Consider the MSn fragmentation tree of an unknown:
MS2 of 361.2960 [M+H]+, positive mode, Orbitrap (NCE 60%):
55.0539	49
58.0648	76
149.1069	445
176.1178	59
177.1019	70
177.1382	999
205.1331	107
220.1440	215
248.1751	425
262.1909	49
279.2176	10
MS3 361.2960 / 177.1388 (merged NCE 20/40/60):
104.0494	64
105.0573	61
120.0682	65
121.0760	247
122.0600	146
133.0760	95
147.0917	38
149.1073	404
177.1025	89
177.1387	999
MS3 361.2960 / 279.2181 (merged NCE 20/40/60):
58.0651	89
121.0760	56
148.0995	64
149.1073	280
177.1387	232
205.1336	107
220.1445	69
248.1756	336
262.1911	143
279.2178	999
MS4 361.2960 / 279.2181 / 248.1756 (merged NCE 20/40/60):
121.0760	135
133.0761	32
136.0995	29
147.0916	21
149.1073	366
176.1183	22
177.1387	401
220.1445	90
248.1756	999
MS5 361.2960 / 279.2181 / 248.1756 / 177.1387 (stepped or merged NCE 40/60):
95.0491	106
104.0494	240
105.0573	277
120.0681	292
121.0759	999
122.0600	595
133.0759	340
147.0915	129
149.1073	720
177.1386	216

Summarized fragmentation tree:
C21H37N4O+, minus C10H20N2O gives C11H17N2+
C21H37N4O+, minus C6H10 gives C15H27N4O+, minus CH5N gives C14H22N3O+, minus C3H5NO gives C11H17N2+
{"formula": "C21H36N4O", "smiles": "N(C)(CCNC(=O)CCc1ccnc(N(CC)CC)c1)C1CCCCC1", "name": "N-{2-[cyclohexyl(methyl)amino]ethyl}-3-[2-(diethylamino)pyridin-4-yl]propanamide"}
